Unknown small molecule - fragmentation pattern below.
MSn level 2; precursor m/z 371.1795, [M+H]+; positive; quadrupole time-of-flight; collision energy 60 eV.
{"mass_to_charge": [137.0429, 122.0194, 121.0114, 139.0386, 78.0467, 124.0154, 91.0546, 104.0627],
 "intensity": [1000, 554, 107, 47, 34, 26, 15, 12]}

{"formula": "C21H26N2O2S", "smiles": "COc1ccc2c(c1)CCCN2C(=O)CN(C)Cc1ccc(SC)cc1"}
